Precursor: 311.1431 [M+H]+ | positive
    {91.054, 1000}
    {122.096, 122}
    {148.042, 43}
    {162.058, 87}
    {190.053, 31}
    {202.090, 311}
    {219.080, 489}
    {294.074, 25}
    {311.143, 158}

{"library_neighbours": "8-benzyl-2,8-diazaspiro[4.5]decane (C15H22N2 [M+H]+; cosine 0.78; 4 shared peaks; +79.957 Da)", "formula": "C15H22N2O3S", "fragments": "219.080 C8H15N2O3S+, 162.058 C6H12NO2S+, 148.042 C5H10NO2S+, 122.096 C8H12N+, 91.054 C7H7+", "diagnostic_ions": "91.054 = benzyl/tropylium", "smiles": "c1(CN(C)C(=O)C2CCN(S(C)(=O)=O)CC2)ccccc1", "instrument": "Orbitrap ID-X", "collision_energy": "20% (normalized)"}
